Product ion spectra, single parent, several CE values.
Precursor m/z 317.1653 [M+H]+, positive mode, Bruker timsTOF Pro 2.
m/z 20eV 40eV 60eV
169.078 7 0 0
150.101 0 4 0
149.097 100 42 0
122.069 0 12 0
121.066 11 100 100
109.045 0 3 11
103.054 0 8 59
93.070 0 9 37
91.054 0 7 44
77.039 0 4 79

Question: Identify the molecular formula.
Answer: C18H21FN2O2
Question: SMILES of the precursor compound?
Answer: O(CC)c1ccc(C(C)NC(=O)NCc2ccccc2F)cc1
